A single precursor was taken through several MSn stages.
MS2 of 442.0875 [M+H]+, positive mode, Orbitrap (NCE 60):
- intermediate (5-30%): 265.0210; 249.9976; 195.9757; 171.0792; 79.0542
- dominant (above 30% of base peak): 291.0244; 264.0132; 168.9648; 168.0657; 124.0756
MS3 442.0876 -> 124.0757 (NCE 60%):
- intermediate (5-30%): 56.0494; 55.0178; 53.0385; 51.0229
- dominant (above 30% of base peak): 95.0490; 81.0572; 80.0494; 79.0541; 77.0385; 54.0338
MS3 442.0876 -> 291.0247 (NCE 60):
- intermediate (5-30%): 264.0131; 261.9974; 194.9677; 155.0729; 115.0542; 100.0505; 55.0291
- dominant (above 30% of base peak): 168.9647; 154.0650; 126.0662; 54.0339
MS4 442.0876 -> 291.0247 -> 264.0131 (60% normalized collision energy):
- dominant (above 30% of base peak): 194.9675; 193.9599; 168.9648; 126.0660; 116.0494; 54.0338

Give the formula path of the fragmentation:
C20H21BrN5O2+ -(C13H11BrN4O)-> C7H10NO+
C20H21BrN5O2+ -(C8H9NO2)-> C12H12BrN4+ -(CHN)-> C11H11BrN3+
FORMULA	C20H20BrN5O2
SMILES	N1(C(=O)c2noc3c2CCCC3)CCn2c(Cc3cccc(Br)c3)nnc2C1
